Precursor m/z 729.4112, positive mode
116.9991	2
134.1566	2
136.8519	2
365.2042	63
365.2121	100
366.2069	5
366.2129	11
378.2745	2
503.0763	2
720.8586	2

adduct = [2M+H]+
formula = C20H24N6O
instrument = Bruker timsTOF Pro 2
collision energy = 20 eV
ccs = 275.0
